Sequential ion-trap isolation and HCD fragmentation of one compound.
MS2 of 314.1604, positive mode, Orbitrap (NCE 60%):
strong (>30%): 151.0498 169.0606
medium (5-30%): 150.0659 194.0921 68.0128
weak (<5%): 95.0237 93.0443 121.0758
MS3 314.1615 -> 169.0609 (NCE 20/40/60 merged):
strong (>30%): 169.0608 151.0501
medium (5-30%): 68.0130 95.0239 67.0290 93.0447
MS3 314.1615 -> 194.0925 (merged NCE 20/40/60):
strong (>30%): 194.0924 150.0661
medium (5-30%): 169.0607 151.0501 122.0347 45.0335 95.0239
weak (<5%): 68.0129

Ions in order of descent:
C16H20N5O2+ -(C7H8N2)-> C9H12N3O2+
1. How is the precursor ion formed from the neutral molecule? [M+H]+
2. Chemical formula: C16H19N5O2
3. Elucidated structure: O=C(c1cc2n(n1)CCCO2)N1CCN(c2ccccn2)CC1
